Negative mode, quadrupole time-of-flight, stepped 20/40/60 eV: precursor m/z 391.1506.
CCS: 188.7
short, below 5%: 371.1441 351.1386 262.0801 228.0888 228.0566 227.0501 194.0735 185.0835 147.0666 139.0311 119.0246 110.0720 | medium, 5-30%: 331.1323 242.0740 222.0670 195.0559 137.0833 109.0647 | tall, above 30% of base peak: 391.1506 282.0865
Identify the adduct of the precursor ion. [M-H]-. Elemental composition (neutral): C18H19F3N6O. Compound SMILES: CCc1nc(CN2CCC(c3nc(-c4ccccc4)no3)(C(F)(F)F)C2)n[nH]1.
